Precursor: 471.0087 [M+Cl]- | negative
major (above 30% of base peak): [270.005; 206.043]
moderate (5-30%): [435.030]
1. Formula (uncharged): C19H17FN2O3S3
2. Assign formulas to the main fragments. 435.030 C19H16FN2O3S3-
3. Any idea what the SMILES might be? CSc1cccc(NC(=O)c2sccc2S(=O)(=O)N(C)c2ccc(F)cc2)c1
4. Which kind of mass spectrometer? Orbitrap ID-X
5. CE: NCE 20%
